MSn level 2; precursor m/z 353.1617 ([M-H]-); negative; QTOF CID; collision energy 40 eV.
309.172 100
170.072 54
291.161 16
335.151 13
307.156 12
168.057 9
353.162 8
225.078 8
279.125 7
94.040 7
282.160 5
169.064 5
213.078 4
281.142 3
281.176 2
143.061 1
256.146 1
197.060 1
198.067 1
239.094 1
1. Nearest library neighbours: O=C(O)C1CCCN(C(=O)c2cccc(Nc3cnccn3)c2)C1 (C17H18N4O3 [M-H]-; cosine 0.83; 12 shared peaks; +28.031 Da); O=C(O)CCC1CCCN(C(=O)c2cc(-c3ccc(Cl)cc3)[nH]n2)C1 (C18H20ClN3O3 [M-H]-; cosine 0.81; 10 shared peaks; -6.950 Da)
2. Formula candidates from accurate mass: C19H22N4O3 (-0.6 ppm), C10H24FN8O3P (-0.9 ppm), C16H29ClF2N2S (-5.2 ppm); 52 CHNOPSFCl formulas within 10 ppm
3. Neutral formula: C19H22N4O3
4. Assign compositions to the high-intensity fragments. 335.151 C19H19N4O2-, 309.172 C18H21N4O-, 307.156 C18H19N4O-, 291.161 C18H19N4-, 279.125 C16H15N4O-, 225.078 C12H9N4O-, 170.072 C10H8N3-, 168.057 C10H6N3-
5. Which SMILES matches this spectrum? O=C(O)CCC1CCCCN1C(=O)c1cccc(Nc2cnccn2)c1
